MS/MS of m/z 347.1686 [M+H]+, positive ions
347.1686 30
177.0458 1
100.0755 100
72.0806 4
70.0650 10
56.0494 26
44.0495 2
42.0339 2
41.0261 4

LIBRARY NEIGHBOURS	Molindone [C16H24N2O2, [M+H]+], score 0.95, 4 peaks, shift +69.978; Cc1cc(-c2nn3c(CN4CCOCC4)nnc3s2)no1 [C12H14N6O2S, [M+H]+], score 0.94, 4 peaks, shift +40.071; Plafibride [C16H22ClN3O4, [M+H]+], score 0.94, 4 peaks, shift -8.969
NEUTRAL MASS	346.1617
FORMULA	C15H21F3N4O2
PRECURSOR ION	C15H22F3N4O2+
DIAGNOSTIC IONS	100.0755 = methylene-morpholinium
SMILES	O=C(CN1CCOCC1)N1CCC(n2ccc(C(F)(F)F)n2)CC1
INSTRUMENT	Orbitrap ID-X, MSn scans merged into one pseudo-MS2
COLLISION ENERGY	merged NCE 20/30/40/60
